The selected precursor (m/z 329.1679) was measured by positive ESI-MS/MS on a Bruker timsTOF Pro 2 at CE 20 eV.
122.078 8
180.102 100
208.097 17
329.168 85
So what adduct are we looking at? [M+H]+
Monoisotopic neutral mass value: 328.1598
Formula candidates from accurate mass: C16H22F2N2O3 (+2.4 ppm), C15H27ClF2O3 (-3.2 ppm), C16H22F6 (-5.9 ppm), C12H29N2O4PS (+6.3 ppm); 42 CHNOPSFCl formulas within 10 ppm
Candidate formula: C16H22F2N2O3
Annotate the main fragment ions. 208.097 C11H14NO3+; 122.078 C5H10F2N+
Identify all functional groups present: amide; imide
In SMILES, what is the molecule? CC(C(=O)N1CC(CC(F)F)C1)N1C(=O)C2CCCCC2C1=O
